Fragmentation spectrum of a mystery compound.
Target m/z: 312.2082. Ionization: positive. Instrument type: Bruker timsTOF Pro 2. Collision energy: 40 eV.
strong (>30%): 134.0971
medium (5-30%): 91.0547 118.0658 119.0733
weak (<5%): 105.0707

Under [M+H]+, neutral M equals 312.2082 - 1.0073 = 311.2009 Da.
Accurate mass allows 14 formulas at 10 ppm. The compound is C19H25N3O (+3.7 ppm, 9 rings plus double bonds).
Subformula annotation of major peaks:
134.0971 C9H12N+, loss of C10H14N2O
119.0733 C8H9N+, loss of C11H17N2O
118.0658 C8H8N+, loss of C11H18N2O
91.0547 C7H7+, loss of C12H19N3O; benzyl/tropylium
Give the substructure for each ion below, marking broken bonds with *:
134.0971 *Cc1ccccc1N(C)C
119.0733 *c1ccccc1N(C)C
118.0658 *c1ccccc1N(C)C
Annotated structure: 4-[({[2-(dimethylamino)phenyl]methyl}(methyl)amino)methyl]-N-methylbenzamide (C19H25N3O), CNC(=O)c1ccc(CN(C)Cc2ccccc2N(C)C)cc1
